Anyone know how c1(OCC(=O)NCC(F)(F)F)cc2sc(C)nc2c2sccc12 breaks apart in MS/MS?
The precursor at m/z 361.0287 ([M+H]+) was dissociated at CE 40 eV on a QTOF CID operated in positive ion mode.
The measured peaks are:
151.975/5
219.989/6 = C10H6NOS2+
220.997/100
222.994/11
234.004/5 = C11H8NOS2+
361.029/8 = C14H12F3N2O2S2+
